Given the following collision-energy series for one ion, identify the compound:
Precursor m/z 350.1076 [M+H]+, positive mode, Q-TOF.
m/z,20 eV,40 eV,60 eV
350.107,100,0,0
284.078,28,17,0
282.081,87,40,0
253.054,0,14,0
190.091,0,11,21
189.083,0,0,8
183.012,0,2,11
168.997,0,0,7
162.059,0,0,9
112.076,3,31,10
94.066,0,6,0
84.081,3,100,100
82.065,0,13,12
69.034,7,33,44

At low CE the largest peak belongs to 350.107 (C17H18ClFN3O2+); by high CE, 84.081 (C5H10N+) is largest.
fragments: 282.081 C13H14ClFN3O+; 253.054 C12H11ClFN2O+; 190.091 C11H11FN2+; 183.012 C8H5ClFN2+; 112.076 C6H10NO+; 84.081 C5H10N+; 82.065 C5H8N+; 69.034 C4H5O+
formula: C17H17ClFN3O2
smiles: c1(Cl)cccc(-c2noc(C3CCCN(C(=O)C4CC4)C3)n2)c1F
